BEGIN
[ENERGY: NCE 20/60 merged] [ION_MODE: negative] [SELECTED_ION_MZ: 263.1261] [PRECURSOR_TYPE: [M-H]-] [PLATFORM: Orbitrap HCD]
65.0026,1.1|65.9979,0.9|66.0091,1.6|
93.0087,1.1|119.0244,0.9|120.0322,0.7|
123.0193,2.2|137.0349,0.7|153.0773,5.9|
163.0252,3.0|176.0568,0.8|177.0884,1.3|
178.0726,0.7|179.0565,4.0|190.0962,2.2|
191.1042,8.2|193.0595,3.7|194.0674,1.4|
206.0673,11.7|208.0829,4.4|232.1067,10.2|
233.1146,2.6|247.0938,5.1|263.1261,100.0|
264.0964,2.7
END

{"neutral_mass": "264.1335", "precursor_ion": "C11H15N6O2-", "fragments": "247.0938 C10H11N6O2-; 232.1067 C10H12N6O-; 206.0673 C8H8N5O2-; 191.1042 C8H11N6-; 153.0773 C6H9N4O-", "formula": "C11H16N6O2", "rdbe": "7", "groups": "methoxy; secondary amine; aniline nitrogen; piperazine; pyrimidine", "smiles": "COCc1cc(=O)n2[nH]c(N3CCNCC3)nc2n1"}
